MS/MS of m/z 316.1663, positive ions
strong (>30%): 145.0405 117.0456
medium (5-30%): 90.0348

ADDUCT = [M+H]+
NEUTRAL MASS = 315.1583
FORMULA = C17H21N3O3
FRAGMENTS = 145.0405 C8H5N2O+; 117.0456 C7H5N2+; 90.0348 C6H4N+
SMILES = O=C(c1cc2cccnc2[nH]1)N1CC(O)CC2(CCOCC2)C1
INSTRUMENT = Bruker timsTOF Pro 2
COLLISION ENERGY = 60 eV
CCS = 178.6
